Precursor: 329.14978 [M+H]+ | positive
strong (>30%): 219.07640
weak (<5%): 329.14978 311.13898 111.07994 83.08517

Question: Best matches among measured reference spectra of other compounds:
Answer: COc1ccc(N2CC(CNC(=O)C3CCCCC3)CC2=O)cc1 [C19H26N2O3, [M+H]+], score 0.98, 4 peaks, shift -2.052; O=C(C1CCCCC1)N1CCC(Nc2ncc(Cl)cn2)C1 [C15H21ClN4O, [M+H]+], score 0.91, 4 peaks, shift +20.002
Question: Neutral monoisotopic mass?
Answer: 328.1423
Question: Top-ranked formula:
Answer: C18H20N2O4
Question: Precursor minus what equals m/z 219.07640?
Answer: C7H10O
Question: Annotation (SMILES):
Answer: O=C(CC1CCCC1)NCc1cc(-c2ccc3c(c2)OCO3)on1
Question: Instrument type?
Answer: Orbitrap ID-X
Question: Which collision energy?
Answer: NCE 20
